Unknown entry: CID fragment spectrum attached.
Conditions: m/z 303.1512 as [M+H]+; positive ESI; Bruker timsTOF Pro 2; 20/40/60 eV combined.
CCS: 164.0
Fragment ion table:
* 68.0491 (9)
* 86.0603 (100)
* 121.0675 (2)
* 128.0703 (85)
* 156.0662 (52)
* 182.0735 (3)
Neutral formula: C14H20F2N2O3. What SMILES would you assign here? CC(=O)N1CC(O)CC1C(=O)N1CCC2(C)C(C1)C2(F)F.
